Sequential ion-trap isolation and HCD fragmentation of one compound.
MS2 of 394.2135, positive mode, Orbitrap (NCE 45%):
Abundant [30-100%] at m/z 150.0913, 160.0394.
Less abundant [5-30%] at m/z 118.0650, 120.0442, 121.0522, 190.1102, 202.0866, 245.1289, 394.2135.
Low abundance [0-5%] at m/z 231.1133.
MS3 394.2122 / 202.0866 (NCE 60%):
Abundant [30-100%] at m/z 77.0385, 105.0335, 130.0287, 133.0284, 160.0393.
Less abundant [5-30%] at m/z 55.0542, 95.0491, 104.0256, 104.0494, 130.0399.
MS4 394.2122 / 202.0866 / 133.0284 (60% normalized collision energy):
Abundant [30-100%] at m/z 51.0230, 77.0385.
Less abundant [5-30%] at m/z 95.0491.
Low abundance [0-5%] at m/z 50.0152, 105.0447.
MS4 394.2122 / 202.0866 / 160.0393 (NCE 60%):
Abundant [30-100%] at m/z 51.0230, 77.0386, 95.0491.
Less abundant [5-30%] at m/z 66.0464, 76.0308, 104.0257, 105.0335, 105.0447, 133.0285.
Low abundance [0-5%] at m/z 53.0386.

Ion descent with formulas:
C23H28N3O3+, minus C11H16N2O gives C12H12NO2+, minus C4H7N gives C8H5O2+
C23H28N3O3+, minus C11H16N2O gives C12H12NO2+, minus C3H6 gives C9H6NO2+
{"adduct": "[M+H]+", "formula": "C23H27N3O3", "smiles": "COc1ccccc1N1CCN(CCCCN2C(=O)c3ccccc3C2=O)CC1"}
